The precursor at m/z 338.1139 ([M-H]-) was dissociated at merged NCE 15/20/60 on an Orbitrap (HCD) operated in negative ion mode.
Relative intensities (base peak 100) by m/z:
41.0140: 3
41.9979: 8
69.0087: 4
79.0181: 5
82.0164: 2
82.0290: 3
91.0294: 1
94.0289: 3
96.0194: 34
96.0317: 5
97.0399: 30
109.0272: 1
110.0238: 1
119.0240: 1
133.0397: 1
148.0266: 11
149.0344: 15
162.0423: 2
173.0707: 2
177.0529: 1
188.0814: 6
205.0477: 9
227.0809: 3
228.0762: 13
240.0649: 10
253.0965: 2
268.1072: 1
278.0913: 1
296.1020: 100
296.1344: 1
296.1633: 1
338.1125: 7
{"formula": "C18H17N3O4", "smiles": "Cc1cc(NC(=O)C(Cc2ccccc2)NC(=O)c2ccco2)no1"}
